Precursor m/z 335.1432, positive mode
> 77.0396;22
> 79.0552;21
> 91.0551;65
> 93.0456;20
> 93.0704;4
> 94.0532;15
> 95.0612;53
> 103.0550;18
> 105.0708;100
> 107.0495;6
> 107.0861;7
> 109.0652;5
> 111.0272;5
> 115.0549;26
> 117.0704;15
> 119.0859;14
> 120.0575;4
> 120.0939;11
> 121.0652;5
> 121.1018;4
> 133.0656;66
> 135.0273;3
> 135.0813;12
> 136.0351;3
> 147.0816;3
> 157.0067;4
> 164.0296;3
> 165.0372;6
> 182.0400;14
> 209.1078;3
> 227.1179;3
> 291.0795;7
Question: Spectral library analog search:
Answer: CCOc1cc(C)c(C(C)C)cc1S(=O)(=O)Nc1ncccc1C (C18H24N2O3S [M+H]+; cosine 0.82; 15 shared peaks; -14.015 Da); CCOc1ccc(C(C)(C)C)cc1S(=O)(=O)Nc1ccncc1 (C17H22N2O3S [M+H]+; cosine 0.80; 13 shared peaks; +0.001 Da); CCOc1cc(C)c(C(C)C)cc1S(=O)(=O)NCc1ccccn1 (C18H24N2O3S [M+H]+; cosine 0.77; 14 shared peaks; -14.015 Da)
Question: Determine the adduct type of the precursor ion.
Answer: [M+H]+
Question: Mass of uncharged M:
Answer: 334.1351
Question: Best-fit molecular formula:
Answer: C17H22N2O3S
Question: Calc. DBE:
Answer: 8
Question: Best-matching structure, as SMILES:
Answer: c1cnccc1NS(=O)(=O)c1cc(C(C)C)c(C)cc1OCC
Question: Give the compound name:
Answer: 2-ethoxy-4-methyl-5-(propan-2-yl)-N-(pyridin-4-yl)benzene-1-sulfonamide
Question: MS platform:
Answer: Bruker timsTOF Pro 2
Question: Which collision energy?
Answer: 60 eV
Question: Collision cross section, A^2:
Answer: 185.3
